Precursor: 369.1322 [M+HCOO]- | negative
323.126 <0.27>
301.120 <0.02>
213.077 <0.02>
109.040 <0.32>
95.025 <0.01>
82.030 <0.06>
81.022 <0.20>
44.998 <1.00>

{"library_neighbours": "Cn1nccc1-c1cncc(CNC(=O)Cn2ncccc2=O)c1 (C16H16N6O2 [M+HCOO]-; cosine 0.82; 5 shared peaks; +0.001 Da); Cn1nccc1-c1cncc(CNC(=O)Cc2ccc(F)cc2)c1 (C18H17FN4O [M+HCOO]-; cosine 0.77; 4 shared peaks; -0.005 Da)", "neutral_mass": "324.1335", "formula": "C16H16N6O2", "precursor_ion": "C17H17N6O4-", "smiles": "Cn1cc(-c2cc(CNC(=O)Cn3ncccc3=O)ccn2)cn1", "instrument": "Orbitrap ID-X", "collision_energy": "NCE 15/20/60 merged"}
